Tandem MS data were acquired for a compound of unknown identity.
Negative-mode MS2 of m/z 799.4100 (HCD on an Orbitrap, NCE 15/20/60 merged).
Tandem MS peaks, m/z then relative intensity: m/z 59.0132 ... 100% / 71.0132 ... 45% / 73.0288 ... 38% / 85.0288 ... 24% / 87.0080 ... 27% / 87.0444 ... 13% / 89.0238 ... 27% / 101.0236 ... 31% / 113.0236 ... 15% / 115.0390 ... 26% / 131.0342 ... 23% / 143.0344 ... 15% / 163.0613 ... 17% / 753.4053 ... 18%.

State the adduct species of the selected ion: [M+HCOO]-. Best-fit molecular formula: C39H62O14. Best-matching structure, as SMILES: CC1CCC2(OC1)OC1CC3C4CC(=O)C5CC(OC6OC(CO)C(O)C(O)C6OC6OC(C)C(O)C(O)C6O)CCC5(C)C4CCC3(C)C1(O)C2C. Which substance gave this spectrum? 25(R)-3.
